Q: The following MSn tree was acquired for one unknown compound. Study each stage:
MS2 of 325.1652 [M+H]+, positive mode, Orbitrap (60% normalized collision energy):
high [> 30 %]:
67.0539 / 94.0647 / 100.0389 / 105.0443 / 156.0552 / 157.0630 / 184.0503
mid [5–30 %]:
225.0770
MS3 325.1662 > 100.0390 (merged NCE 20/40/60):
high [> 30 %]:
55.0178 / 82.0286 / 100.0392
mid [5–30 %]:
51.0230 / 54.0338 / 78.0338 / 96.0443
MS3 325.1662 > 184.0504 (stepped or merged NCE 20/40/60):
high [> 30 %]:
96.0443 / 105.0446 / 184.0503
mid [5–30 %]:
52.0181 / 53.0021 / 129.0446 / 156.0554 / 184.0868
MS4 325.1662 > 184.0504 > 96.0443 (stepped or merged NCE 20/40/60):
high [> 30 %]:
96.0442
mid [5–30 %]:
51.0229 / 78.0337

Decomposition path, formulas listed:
C18H21N4O2+ -(C8H15NO)-> C10H6N3O+ -(C5N2)-> C5H6NO+
Which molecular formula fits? C18H20N4O2
Give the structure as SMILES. O=C(c1cnc(-c2ccccn2)nc1)N(CC1CCOC1)C1CC1
